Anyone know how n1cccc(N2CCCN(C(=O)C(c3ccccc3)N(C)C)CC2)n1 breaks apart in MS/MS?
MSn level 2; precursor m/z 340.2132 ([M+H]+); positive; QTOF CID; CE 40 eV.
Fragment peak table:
strong (>30%): 134.0970
medium (5-30%): 162.1021 177.1139
weak (<5%): 91.0544 136.0873
Collision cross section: 173.8
